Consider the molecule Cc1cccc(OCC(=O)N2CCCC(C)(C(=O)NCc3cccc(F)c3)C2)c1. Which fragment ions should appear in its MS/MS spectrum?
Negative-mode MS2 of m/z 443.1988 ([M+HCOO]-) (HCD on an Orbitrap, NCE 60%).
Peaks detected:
moz 107.049, ab 100
moz 44.998, ab 61
moz 249.139, ab 49
moz 180.081, ab 26
